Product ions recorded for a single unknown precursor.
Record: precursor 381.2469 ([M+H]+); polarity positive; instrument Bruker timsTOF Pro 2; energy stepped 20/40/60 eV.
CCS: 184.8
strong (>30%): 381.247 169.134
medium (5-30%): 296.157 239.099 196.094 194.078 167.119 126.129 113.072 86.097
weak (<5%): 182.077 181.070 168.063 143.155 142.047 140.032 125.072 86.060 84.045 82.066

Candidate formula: C20H30F2N4O
Give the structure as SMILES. CC(CNC(=O)NCC1CCN(c2ccc(F)c(F)c2)C1)N1CCCCC1
